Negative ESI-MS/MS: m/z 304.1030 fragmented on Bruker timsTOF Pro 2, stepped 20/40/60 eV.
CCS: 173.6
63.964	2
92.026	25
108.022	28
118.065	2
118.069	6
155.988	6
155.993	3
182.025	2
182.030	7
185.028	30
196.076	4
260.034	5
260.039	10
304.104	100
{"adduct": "[M-H]-", "neutral_mass": "305.1086", "candidate_formulas": "C11H22F3NOS2 (+2.6 ppm), C12H19NO8 (-2.6 ppm), C7H21FN5O3PS (+5.2 ppm), C16H19NO3S (+5.6 ppm), C12H23Cl2F2NO (-7.2 ppm); 36 CHNOPSFCl formulas within 10 ppm", "formula": "C16H19NO3S", "smiles": "CCOc1ccc(S(=O)(=O)NC(C)c2ccccc2)cc1"}
